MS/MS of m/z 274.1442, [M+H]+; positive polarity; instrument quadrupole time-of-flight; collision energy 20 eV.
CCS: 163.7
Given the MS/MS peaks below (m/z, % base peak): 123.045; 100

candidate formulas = C16H19NO3 (+1.6 ppm), C10H20N5O2P (+5.4 ppm), C11H19F4NO2 (+6.3 ppm), C14H16FN5 (-7.5 ppm); 13 CHNOPSFCl formulas within 10 ppm
formula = C16H19NO3
fragments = 123.045 C7H7O2+
smiles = CCCOc1ccccc1NC(=O)c1cc(C)oc1C
